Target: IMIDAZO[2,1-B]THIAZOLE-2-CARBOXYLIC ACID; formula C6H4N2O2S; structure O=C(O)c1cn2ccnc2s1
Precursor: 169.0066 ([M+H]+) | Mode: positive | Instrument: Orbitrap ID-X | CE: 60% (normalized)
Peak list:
high (30-100%):
81.0443,125.0164 [C5H5N2S+]
mid (5-30%):
54.0336,55.0288,56.9791,68.9790,83.9899,98.0055,123.0007 [C5H3N2S+]
low (0-5%):
44.9792,71.9899,84.9977,95.9899,169.0064 [C6H5N2O2S+]
